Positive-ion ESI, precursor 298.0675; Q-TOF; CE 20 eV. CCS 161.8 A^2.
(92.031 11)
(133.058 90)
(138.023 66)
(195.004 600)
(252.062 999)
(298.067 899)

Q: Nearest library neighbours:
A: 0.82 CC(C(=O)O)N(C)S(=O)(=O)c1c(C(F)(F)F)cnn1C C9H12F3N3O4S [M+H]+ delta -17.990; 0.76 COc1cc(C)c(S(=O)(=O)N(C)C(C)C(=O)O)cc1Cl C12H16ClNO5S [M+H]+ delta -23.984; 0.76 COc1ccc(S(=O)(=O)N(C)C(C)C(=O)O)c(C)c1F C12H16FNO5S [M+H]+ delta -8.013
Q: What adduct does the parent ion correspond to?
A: [M+H]+
Q: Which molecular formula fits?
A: C9H13F2N3O4S
Q: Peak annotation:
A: 252.062 C8H12F2N3O2S+; 195.004 C5H5F2N2O2S+; 138.023 C3H8NO3S+; 133.058 C5H7F2N2+
Q: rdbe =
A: 4
Q: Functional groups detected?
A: carboxylic acid; sulfonamide; pyrazole
Q: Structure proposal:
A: CC(C(=O)O)N(C)S(=O)(=O)c1cnn(CC(F)F)c1
